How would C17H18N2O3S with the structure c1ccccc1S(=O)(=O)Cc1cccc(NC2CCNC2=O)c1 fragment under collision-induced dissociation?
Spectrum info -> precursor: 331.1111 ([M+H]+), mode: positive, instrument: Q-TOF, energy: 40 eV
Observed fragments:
intense (> 30 %):
118.0653	132.0808	133.0885	144.0811	161.1082	189.1022
moderate (5–30 %):
108.0813	117.0577
Ion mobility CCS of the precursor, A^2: 233.0
